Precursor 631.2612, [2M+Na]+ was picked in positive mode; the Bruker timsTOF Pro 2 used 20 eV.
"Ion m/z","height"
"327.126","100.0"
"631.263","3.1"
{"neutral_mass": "304.1358", "formula": "C15H20N4OS", "precursor_ion": "C30H40N8NaO2S2+"}
